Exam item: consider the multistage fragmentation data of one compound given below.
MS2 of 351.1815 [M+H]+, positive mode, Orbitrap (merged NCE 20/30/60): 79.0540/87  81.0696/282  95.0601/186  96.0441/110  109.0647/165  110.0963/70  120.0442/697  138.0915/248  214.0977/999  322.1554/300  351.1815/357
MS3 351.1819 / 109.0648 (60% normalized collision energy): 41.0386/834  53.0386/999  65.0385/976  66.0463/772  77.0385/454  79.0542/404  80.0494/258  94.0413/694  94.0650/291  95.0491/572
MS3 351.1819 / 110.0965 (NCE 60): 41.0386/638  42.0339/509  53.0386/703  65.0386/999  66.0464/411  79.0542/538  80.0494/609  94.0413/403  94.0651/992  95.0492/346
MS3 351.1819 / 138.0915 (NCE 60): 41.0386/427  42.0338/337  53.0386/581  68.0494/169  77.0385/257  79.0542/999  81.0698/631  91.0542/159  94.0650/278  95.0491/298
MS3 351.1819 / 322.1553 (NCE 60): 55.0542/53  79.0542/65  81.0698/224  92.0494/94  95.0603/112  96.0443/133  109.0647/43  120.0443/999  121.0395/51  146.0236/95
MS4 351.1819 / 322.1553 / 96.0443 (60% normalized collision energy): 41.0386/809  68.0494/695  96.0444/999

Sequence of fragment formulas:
C20H23N4O2+, minus C13H14N4O gives C7H9O+
C20H23N4O2+, minus C13H11N3O2 gives C7H12N+
C20H23N4O2+, minus C12H11N3O gives C8H12NO+
C20H23N4O2+, minus CH3N gives C19H20N3O2+, minus C14H14N2O gives C5H6NO+
Which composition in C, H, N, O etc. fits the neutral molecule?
C20H22N4O2
Any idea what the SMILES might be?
C1CNCCC12CC2C(=O)Nc1ccc(C(=O)Nc2cccnc2)cc1
